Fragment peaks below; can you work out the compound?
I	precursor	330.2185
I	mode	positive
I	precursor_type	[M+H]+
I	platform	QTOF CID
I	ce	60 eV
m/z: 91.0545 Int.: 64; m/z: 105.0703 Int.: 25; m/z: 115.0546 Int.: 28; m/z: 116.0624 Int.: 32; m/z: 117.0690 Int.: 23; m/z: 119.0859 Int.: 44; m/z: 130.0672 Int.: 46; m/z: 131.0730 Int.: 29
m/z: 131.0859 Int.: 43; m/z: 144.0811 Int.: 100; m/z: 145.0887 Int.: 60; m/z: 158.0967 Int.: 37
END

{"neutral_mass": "329.2103", "fragments": "158.0967 C11H12N+; 145.0887 C10H11N+; 144.0811 C10H10N+; 131.0859 C10H11+; 131.0730 C9H9N+; 119.0859 C9H11+; 116.0624 C9H8+; 91.0545 C7H7+", "diagnostic_ions": "91.0545 = benzyl/tropylium", "formula": "C19H27N3O2", "rdbe": "8", "smiles": "c1(C2CN(Cc3noc(CCC)n3)C(C)CO2)cc(C)ccc1C"}
